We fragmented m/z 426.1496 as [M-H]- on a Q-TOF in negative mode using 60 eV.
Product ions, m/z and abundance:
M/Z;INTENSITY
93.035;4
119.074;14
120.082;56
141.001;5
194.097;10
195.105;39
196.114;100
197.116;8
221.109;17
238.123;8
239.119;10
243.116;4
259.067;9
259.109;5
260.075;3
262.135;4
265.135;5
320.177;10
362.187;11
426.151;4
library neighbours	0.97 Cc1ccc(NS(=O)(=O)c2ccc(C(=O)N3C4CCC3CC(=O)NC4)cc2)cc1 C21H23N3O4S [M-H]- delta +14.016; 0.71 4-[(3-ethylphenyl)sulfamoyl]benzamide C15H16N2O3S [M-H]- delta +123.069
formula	C22H25N3O4S
precursor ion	C22H24N3O4S-
smiles	Cc1ccc(NS(=O)(=O)c2ccc(C(=O)N3C4CCC3CC(=O)NC4)cc2)cc1C
name	N-(3,4-dimethylphenyl)-4-{4-oxo-3,9-diazabicyclo[4.2.1]nonane-9-carbonyl}benzene-1-sulfonamide
